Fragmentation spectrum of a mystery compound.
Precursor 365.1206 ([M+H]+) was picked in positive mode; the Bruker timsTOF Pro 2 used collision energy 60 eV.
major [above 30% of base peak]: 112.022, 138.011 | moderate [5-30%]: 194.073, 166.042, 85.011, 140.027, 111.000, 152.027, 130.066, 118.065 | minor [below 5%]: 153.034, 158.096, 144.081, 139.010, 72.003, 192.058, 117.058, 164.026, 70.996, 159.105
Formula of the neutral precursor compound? C17H21ClN4OS. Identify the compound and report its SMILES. Cc1cnc(CNC(=O)NC2CCCN(c3ccccc3Cl)C2)s1.
